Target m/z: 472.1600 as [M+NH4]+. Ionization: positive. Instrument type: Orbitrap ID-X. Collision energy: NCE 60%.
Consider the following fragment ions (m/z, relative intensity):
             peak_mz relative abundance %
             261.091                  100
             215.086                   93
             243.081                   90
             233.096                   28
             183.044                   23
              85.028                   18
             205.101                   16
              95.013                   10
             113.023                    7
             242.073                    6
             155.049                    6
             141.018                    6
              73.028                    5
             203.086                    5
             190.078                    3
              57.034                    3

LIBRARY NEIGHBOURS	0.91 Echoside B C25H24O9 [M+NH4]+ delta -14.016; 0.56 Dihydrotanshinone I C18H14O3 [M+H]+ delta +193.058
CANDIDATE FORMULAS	C24H22O9 (-0.5 ppm), C14H28FO13P (+2.2 ppm), C18H18N10O3S (-4.9 ppm); 166 CHNOPSFCl formulas within 5 ppm
FORMULA	C24H22O9
PRECURSOR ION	C24H26NO9+
FRAGMENTS	261.091 C18H13O2+; 243.081 C18H11O+; 233.096 C17H13O+; 215.086 C17H11+; 183.044 C12H7O2+; 113.023 C5H5O3+; 95.013 C5H3O2+; 85.028 C4H5O2+
GROUPS	carboxylic acid; phenol; alcohol; glycoside; benzene ring
SMILES	O=C(O)C1OC(Oc2c(-c3ccccc3)cc(O)c(-c3ccccc3)c2O)C(O)C(O)C1O
NAME	Echoside C
